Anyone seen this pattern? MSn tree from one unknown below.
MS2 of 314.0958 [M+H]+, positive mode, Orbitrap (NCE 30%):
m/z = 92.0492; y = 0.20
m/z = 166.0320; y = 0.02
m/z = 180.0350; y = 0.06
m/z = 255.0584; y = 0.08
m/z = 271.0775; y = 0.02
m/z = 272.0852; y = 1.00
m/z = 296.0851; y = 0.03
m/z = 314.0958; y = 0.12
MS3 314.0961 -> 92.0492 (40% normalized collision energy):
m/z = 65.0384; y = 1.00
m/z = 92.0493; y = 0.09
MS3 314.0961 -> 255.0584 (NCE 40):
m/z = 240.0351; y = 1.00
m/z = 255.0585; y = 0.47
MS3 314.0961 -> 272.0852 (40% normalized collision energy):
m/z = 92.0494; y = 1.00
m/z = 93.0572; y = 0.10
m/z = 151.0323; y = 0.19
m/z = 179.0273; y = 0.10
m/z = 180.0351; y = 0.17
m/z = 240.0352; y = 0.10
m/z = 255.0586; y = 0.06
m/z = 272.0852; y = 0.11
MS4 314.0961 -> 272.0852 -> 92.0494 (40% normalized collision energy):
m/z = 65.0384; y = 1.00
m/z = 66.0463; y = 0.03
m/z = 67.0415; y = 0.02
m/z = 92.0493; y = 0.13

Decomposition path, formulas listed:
C16H16N3O2S+ -(C10H10N2O2S)-> C6H6N+
C16H16N3O2S+ -(C2H5NO)-> C14H11N2OS+
C16H16N3O2S+ -(C2H2O)-> C14H14N3OS+ -(C8H8N2OS)-> C6H6N+
Which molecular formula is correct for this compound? C16H15N3O2S. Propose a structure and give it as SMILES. COc1cccc2sc(N(Cc3cccnc3)C(C)=O)nc12.
